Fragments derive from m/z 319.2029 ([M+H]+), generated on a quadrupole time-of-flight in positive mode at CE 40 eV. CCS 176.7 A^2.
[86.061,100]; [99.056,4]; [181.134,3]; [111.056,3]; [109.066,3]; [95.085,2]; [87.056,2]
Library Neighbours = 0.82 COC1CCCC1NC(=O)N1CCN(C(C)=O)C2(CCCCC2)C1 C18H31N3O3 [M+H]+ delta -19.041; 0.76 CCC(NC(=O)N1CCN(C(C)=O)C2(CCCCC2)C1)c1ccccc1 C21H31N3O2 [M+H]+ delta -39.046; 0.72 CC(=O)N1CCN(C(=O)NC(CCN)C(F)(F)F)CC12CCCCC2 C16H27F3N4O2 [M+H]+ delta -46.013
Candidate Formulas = C15H27FN2O4 (+0.4 ppm), C18H26N2O3 (+4.0 ppm), C18H26F4 (-4.5 ppm), C16H28F2N2S (+4.7 ppm), C15H28ClFN4 (-9.5 ppm); 19 CHNOPSFCl formulas within 10 ppm
Formula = C18H26N2O3
Precursor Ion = C18H27N2O3+
Smiles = CCc1ccc(C2COCCN2C(=O)NCCC2=CCCC2)o1
Name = N-[2-(cyclopent-1-en-1-yl)ethyl]-3-(5-ethylfuran-2-yl)morpholine-4-carboxamide
